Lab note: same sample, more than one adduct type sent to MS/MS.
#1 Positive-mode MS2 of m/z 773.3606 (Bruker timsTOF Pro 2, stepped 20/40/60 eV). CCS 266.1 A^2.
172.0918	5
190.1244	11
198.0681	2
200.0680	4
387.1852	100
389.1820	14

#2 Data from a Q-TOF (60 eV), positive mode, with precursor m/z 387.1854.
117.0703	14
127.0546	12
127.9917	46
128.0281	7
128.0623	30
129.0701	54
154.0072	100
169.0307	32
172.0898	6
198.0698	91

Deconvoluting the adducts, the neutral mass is 386.1767 from 773.3606 as [2M+H]+, 386.1781 from 387.1854 as [M+H]+.
Chemical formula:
C20H26N4O2S
For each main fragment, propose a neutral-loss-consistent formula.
from the [M+H]+ precursor, 198.0698 C8H12N3OS+; 154.0072 C5H4N3OS+; 129.0701 C10H9+; 128.0623 C10H8+; 127.9917 C3H2N3OS+
Predicted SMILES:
CCC(CC)c1nnc(NC(=O)N2CCOC3(CCc4ccccc43)C2)s1
